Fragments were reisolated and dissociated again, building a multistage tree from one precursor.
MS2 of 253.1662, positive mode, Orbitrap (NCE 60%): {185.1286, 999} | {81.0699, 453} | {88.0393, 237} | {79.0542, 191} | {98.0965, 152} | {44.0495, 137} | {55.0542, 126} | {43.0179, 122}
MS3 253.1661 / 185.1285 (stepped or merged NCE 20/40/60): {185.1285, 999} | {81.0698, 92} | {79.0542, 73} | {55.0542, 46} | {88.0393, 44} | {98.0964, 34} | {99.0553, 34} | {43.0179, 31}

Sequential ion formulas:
C12H21N4O2+, minus C3H4N2 gives C9H17N2O2+
Ion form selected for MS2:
[M+H]+
Identify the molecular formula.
C12H20N4O2
Top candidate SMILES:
O=C(NCCn1ccnc1)N1CCCC(CO)C1
